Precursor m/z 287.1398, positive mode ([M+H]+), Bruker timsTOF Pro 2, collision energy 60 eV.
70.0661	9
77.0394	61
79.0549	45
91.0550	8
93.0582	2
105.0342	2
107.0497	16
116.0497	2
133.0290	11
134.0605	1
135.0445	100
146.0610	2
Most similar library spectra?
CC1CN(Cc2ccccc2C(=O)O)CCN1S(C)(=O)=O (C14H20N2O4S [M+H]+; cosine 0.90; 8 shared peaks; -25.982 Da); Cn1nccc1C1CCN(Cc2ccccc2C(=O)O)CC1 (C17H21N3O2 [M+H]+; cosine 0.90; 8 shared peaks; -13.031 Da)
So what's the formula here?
C16H18N2O3
Assign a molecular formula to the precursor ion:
C16H19N2O3+
Which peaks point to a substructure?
105.0342 = benzoyl, 91.0550 = benzyl/tropylium, 77.0394 = phenyl, 70.0661 = pyrrolinium (proline/pyrrolidine immonium)
Translate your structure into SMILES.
Cc1cc(C2CCCN2Cc2ccccc2C(=O)O)no1
